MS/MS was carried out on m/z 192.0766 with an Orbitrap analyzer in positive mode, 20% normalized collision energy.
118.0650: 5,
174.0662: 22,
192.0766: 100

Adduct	[M+H]+
Formula	C9H9N3O2
Smiles	Cn1ccc(-c2cc(C(=O)O)[nH]n2)c1
